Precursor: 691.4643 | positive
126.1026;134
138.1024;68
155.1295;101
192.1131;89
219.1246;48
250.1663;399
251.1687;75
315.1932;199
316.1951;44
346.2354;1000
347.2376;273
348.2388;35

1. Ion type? [2M+H]+
2. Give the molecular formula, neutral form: C17H27N7O
3. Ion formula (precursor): C34H55N14O2+
4. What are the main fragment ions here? 346.2354 C17H28N7O+; 315.1932 C16H23N6O+; 250.1663 C12H20N5O+; 219.1246 C11H15N4O+; 192.1131 C10H14N3O+; 155.1295 C7H15N4+; 138.1024 C7H12N3+; 126.1026 C6H12N3+
5. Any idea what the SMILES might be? Cc1c(C2C(NCc3nnc(C(C)C)n3C)CC(=O)N2C)cnn1C
6. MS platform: Bruker timsTOF Pro 2
7. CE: 20/40/60 eV combined
8. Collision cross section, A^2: 262.3
